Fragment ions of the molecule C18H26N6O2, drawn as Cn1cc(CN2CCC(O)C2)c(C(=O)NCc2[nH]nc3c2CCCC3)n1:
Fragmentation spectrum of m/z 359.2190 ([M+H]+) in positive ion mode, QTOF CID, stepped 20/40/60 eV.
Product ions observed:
**above 30% of base peak** 135.0923 359.2201
**5-30%** 107.0608 123.0558 133.0765 138.0667 243.1244 272.1509
**below 5%** 108.0810 225.1209 254.1409
Ion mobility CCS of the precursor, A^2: 196.7
